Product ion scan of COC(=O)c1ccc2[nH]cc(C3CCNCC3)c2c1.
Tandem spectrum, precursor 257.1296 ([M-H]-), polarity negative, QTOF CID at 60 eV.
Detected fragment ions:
116.0507 <5> 140.0507 <90> 141.0009 <2> 141.0577 <80> 142.0658 <100> 153.0578 <2> 154.0651 <10> 155.0729 <4> 167.0604 <6> 168.0820 <15> 169.0771 <23> 197.1075 <2> 198.1156 <29> 200.0723 <5>
